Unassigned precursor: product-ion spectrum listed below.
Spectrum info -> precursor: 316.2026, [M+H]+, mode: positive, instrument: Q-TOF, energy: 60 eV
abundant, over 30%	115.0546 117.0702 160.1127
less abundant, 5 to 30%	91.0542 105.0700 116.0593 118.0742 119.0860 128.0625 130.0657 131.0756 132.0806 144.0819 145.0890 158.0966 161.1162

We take [M+H]+, so the intact neutral weighs 316.2026 - 1.0073 = 315.1953 Da.
Got 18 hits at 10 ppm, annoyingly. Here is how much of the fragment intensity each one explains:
C18H25N3O2 +2.1 ppm, 96%
C11H22FN9O +6.9 ppm, 76%
C13H23F2N7 -9.4 ppm, 71%
The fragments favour C18H25N3O2 (+2.1 ppm; RDBE 8).
Main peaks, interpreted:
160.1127 C11H14N+, loss of C7H12N2O2
130.0657 C9H8N+, loss of C9H18N2O2
119.0860 C9H11+, loss of C9H15N3O2
117.0702 C9H9+, loss of C9H17N3O2
115.0546 C9H7+, loss of C9H19N3O2
105.0700 C8H9+, loss of C10H17N3O2
91.0542 C7H7+, loss of C11H19N3O2; benzyl/tropylium
Substructures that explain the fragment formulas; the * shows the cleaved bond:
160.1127 *C(C)N1CCc2ccccc2C1
130.0657 *N1CCc2ccccc2C1
119.0860 *CCc1ccccc1C*
117.0702 *CCc1ccccc1C*
This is 1-[2-(1,2,3,4-tetrahydroisoquinolin-2-yl)propanoyl]piperidine-4-carboxamide (C18H25N3O2): CC(C(=O)N1CCC(C(N)=O)CC1)N1CCc2ccccc2C1
